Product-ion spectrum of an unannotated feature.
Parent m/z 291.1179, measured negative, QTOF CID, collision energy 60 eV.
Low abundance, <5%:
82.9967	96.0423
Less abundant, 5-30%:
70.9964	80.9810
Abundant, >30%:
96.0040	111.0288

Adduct [M-H]- -> M = 291.1179 + 1.0073 = 292.1252 Da
Of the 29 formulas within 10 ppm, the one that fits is C15H20N2O2S (+2.1 ppm, RDBE 7).
Assign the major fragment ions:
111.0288 C6H7S-, loss of C9H12N2O2
96.0040 C5H4S-, loss of C10H15N2O2
The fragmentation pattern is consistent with N(C(=O)c1cc(C)c(C)s1)C(CC)c1c(C)noc1C, formula C15H20N2O2S.
